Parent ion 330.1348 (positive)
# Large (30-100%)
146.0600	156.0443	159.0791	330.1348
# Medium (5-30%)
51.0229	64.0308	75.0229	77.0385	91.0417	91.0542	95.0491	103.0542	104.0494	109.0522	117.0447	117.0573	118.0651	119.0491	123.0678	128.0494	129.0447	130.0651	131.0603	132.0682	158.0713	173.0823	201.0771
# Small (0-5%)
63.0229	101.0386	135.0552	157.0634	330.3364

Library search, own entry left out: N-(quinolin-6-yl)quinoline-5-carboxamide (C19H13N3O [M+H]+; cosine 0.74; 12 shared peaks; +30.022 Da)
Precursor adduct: [M+H]+
Monoisotopic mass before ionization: 329.1277
Q: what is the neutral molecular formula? C19H15N5O
Which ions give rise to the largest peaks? 159.0791 C9H9N3+, 156.0443 C10H6NO+, 130.0651 C9H8N+
Structure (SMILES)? O=C(NCc1ccnc(-n2ccnc2)c1)c1cncc2ccccc12
Instrument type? Orbitrap ID-X, MSn scans merged into one pseudo-MS2
Which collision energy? stepped or merged NCE 20/40/60
